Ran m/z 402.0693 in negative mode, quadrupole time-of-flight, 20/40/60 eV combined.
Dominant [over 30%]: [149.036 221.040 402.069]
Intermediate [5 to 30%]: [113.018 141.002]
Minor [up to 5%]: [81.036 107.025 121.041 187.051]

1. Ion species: [M-H]-
2. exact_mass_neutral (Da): 403.0757
3. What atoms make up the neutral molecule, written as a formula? C19H18ClN3O3S
4. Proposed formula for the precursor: C19H17ClN3O3S-
5. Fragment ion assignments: 113.018 C4H5N2S-
6. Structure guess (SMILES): Cc1occc1C(=O)Nc1nc(CC(=O)NC(C)c2ccc(Cl)cc2)cs1
